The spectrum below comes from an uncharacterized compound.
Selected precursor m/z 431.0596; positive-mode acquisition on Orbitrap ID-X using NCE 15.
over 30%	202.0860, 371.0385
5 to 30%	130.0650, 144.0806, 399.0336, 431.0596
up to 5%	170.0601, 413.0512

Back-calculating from [M+H]+, 431.0596 - 1.0073 yields a neutral mass of 430.0523 Da.
The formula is C20H19BrN2O4 (-1.2 ppm, RDBE 12).
MS2 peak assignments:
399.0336 C19H16BrN2O3+, loss of methanol (CH4O)
371.0385 C18H16BrN2O2+, loss of C2H4O2
202.0860 C12H12NO2+, loss of C8H8BrNO2
170.0601 C11H8NO+, loss of C9H12BrNO3
144.0806 C10H10N+, loss of C10H10BrNO4
130.0650 C9H8N+, loss of C11H12BrNO4; indolylmethyl (quinolinium)
Cleaved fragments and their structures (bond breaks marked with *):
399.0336 *C(=O)C(Cc1c[nH]c2ccccc12)NC(=O)COc1ccc(Br)cc1
371.0385 *C(Cc1c[nH]c2ccccc12)NC(=O)COc1ccc(Br)cc1
202.0860 *C(Cc1c[nH]c2ccccc12)C(=O)OC
170.0601 *C(=O)C(*)Cc1c[nH]c2ccccc12
Structure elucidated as COC(=O)C(Cc1c[nH]c2ccccc12)NC(=O)COc1ccc(Br)cc1; its formula is C20H19BrN2O4.
